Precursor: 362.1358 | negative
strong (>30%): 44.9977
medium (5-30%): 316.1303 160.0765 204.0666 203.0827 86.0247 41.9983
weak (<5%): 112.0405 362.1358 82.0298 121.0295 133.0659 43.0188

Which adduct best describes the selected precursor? [M+HCOO]-. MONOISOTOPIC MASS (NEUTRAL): 317.1376. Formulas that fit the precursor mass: C16H19N3O4 (+0.1 ppm), C16H25ClFNS (-1.4 ppm), C12H26F2NO2PS (-4.4 ppm); 21 CHNOPSFCl formulas within 5 ppm. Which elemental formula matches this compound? C16H19N3O4. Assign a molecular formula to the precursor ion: C17H20N3O6-. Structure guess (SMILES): NC(=O)C1CN(C(=O)c2ccc(C(=O)NC3CC3)cc2)CCO1. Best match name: 4-[4-(cyclopropylcarbamoyl)benzoyl]morpholine-2-carboxamide. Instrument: Orbitrap ID-X, MSn scans merged into one pseudo-MS2. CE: stepped or merged NCE 15/20/40/60.
